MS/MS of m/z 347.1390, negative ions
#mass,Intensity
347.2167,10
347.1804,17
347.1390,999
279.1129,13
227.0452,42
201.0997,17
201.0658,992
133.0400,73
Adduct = [M-H]-
Neutral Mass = 348.1474
Candidate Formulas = C17H24F3O2P (-0.9 ppm), C14H25FN4OS2 (+2.6 ppm), C21H20N2O3 (-3.2 ppm), C13H22ClFN6O2 (-4.0 ppm); 33 CHNOPSFCl formulas within 5 ppm
Formula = C21H20N2O3
Smiles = CCC(C(=O)Nc1ccccc1NC(=O)c1ccco1)c1ccccc1
Instrument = Orbitrap ID-X
Collision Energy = NCE 20
